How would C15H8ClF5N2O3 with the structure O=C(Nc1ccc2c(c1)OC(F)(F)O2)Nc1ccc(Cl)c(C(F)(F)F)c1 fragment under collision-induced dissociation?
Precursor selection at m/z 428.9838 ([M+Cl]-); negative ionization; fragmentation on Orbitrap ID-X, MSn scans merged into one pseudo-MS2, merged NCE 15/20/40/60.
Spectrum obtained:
428.9818 / 8;
393.0052 / 100 C15H7ClF5N2O3-;
193.9983 / 87 C7H4ClF3N-;
172.0213 / 4 C7H4F2NO2-;
106.0294 / 12 C6H4NO-;
78.0345 / 4 C5H4N-
